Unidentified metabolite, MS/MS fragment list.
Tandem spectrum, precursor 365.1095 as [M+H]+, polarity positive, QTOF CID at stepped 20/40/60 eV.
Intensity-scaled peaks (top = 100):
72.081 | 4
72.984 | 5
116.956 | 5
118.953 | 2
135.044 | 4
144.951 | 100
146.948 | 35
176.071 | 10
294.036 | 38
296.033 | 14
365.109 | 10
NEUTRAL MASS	364.1012
PRECURSOR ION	C18H22ClN2O2S+
FRAGMENTS	294.036 C14H13ClNO2S+; 176.071 C10H10NO2+; 144.951 C5H2ClOS+; 116.956 C4H2ClS+; 72.081 C4H10N+
NEUTRAL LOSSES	C4H9N (pyrrolidine) to 294.036
FORMULA	C18H21ClN2O2S
RDBE	9
GROUPS	amide, methoxy, tertiary amine, benzene ring, pyrrolidine, thiophene, aryl chloride
SMILES	COc1ccccc1C(CNC(=O)c1ccc(Cl)s1)N1CCCC1
